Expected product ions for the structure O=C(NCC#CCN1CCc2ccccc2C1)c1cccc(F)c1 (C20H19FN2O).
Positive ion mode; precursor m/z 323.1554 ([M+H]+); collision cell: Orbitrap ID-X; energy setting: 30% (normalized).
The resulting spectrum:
- 190.0662 : 100 [C11H9FNO+]
- 123.0240 : 47 [C7H4FO+]
- 184.1120 : 16 [C13H14N+]
- 134.0964 : 14 [C9H12N+]
- 323.1552 : 7 [C20H20FN2O+]
- 132.0807 : 3 [C9H10N+]
